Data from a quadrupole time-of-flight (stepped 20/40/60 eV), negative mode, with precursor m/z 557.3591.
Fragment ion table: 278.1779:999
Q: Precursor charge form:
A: [2M-H]-
Q: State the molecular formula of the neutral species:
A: C16H25NO3
Q: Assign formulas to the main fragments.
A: 278.1779 C16H24NO3-
